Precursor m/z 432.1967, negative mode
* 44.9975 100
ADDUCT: [M+HCOO]-
NEUTRAL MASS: 387.1980
FORMULA: C21H29N3O2S
CLASS: Benzenoids > Phenol ethers > Anisoles
GROUPS: methoxy, tertiary amine, urea, benzene ring, piperidine, thiophene
SMILES: COc1ccc(CCNC(=O)NCC2CCN(Cc3ccsc3)CC2)cc1
INSTRUMENT: Orbitrap ID-X
COLLISION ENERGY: NCE 20%
